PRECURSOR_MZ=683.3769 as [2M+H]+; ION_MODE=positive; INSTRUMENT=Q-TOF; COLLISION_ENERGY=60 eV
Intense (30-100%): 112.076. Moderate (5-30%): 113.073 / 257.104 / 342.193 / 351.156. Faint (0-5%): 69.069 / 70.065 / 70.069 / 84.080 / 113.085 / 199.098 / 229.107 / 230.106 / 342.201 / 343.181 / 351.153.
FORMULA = C18H23N5O2
SMILES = O=C(N1CCCCC1)N1CCN(c2cc(=O)n3ccccc3n2)CC1
